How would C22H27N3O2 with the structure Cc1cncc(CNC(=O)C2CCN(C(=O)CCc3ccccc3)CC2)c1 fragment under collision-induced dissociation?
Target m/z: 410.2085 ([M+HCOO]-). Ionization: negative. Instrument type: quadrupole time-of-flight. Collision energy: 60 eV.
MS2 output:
m/z (Th)	norm. int.	Annotation
119.061	0.09	C7H7N2-
131.048	0.08	C9H7O-
146.061	0.06	C9H8NO-
147.055	0.07	C8H7N2O-
203.120	0.08	C12H15N2O-
203.209	0.08
232.145	1.00	C13H18N3O-
233.144	0.07
Collision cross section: 220.2
